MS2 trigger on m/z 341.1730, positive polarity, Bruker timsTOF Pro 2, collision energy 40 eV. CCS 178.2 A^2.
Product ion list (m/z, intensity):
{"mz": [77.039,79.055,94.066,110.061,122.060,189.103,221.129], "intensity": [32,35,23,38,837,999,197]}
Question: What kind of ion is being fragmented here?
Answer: [M+H]+
Question: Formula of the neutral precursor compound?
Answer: C17H20N6O2
Question: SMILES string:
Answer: COc1cccc(CN2CC(OC)CC2c2nnc3cnccn23)n1
